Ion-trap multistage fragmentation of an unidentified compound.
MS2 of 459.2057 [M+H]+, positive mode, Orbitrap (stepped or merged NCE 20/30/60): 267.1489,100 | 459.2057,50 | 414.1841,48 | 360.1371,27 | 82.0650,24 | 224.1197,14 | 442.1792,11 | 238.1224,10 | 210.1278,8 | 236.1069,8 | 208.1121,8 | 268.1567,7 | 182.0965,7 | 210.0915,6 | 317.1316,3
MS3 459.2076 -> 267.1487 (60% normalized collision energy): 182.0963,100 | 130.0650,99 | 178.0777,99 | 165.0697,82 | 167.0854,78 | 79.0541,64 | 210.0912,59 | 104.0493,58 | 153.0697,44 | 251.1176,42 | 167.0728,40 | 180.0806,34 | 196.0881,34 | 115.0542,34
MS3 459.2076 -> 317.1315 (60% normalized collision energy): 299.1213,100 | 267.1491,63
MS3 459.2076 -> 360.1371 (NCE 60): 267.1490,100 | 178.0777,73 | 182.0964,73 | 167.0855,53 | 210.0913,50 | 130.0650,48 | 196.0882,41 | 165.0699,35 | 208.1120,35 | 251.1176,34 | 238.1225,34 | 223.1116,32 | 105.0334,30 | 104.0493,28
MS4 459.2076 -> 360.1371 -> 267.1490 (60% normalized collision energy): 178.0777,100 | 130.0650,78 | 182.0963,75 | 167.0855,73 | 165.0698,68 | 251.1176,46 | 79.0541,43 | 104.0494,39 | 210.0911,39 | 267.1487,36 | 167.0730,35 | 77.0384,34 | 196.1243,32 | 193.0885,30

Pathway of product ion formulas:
C23H31N4O4S+ -(C5H9NO)-> C18H22N3O3S+ -(CH3NO2S)-> C17H19N2O+
- Empirical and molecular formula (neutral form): C23H30N4O4S
- Molecular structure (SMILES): O=S(=O)(c1cc(-c2nn(C)c(=O)c3c2CCCC3)ccc1CC)N1CCC(C(N)=O)CC1
